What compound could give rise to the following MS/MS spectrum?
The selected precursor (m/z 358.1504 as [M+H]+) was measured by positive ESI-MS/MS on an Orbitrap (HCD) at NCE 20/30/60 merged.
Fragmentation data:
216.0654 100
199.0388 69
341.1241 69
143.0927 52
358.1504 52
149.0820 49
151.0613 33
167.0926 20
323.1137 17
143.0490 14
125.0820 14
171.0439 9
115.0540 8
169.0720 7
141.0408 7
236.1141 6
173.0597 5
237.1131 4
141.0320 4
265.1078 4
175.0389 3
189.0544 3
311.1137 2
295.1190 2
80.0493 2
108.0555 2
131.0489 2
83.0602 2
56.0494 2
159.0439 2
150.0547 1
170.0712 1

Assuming [M+H]+, subtracting the adduct gives 358.1504 - 1.0073 = 357.1431 Da for the neutral.
At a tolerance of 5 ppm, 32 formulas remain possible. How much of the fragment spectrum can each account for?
C15H21F2N5OS -1.0 ppm, 91%
C11H20N9O3P +1.3 ppm, 83%
C17H19N5O4 -1.6 ppm, 97%
Result: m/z 171.0439 explained (C11H7O2+, C17H19N5O4); not explained (C15H21F2N5OS).
Record: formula C17H19N5O4; mass accuracy -1.6 ppm; RDBE 11; chosen by fragment support.
So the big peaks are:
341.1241 C17H17N4O4+, loss of ammonia (H3N)
323.1137 C17H15N4O3+, loss of H5NO
216.0654 C12H10NO3+, loss of C5H10N4O
199.0388 C12H7O3+, loss of C5H13N5O
151.0613 C6H7N4O+, loss of C11H13NO3
149.0820 C7H9N4+, loss of C10H11NO4
143.0927 C5H11N4O+, loss of C12H9NO3
143.0490 C10H7O+, loss of C7H13N5O3
125.0820 C5H9N4+, loss of C12H11NO4
Final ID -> CC1=C(C(N)=O)C(c2ccc3c(c2)OCO3)n2nc(CCCO)nc2N1 | C17H19N5O4
